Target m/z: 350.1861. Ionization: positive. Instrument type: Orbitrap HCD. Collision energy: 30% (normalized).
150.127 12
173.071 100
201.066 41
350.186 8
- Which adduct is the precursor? [M+H]+
- neutral_monoisotopic_mass: 349.1790
- Which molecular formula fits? C21H23N3O2
- Determine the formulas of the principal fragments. 201.066 C11H9N2O2+, 173.071 C10H9N2O+, 150.127 C10H16N+
- Please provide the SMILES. CCCCc1ccc(NC(=O)Cc2nn(C)c(=O)c3ccccc23)cc1
